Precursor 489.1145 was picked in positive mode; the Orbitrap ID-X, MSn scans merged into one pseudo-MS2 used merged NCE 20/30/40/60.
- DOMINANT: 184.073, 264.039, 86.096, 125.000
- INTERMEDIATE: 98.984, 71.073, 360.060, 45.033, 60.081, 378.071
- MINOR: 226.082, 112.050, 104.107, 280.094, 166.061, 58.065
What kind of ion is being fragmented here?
[M]+
Q: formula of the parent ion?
C14H27N4O11P2+
Major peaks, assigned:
360.060 C10H20NO9P2+; 264.039 C5H16NO7P2+; 184.073 C5H15NO4P+; 125.000 C2H6O4P+; 98.984 H4O4P+; 86.096 C5H12N+; 71.073 C4H9N+; 45.033 C2H5O+
Give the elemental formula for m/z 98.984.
H4O4P+
Molecular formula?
C14H27N4O11P2+
Structural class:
Pyrimidine ribonucleotides
Functional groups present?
alcohol, quaternary ammonium, phosphate, pyrimidine
Candidate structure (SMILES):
C[N+](C)(C)CCOP(=O)(O)OP(=O)(O)OCC1OC(n2ccc(N)nc2=O)C(O)C1O
Can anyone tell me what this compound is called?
CDP-choline
